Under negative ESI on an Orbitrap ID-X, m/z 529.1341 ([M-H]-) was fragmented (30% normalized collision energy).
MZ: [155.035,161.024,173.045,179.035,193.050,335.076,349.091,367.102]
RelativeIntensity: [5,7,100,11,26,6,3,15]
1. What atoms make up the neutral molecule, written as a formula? C26H26O12
2. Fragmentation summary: 367.102 C17H19O9-, 335.076 C16H15O8-, 193.050 C10H9O4-, 179.035 C9H7O4-, 173.045 C7H9O5-, 161.024 C9H5O3-, 155.035 C7H7O4-
3. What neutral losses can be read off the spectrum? C9H6O3 (a caffeoyl unit) to 367.102
4. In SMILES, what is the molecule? COc1ccc(C=CC(=O)OC2C(O)CC(O)(C(=O)O)CC2OC(=O)C=Cc2ccc(O)c(O)c2)cc1O
